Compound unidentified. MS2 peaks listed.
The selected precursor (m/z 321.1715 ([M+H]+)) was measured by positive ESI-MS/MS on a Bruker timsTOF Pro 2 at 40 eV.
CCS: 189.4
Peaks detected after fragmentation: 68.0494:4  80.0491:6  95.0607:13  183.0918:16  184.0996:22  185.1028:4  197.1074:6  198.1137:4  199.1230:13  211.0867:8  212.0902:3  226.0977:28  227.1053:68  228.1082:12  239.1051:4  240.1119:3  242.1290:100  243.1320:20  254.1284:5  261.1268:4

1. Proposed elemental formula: C19H20N4O
2. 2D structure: CN(C)c1ccc(-c2cncc(C(=O)NCc3ccc[nH]3)c2)cc1
